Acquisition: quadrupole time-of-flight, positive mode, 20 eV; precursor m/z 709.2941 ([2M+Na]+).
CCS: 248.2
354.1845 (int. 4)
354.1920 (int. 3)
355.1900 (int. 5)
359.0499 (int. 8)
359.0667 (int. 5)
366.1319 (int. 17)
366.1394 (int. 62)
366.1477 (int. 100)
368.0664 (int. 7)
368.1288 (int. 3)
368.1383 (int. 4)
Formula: C18H21N3O4
